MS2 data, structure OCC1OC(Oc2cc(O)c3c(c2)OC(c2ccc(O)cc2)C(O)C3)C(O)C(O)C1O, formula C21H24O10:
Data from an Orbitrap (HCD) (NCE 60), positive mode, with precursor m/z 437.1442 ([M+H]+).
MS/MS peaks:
107.049 | 58; 121.065 | 7; 139.039 | 100; 145.064 | 11; 149.060 | 19; 191.070 | 6
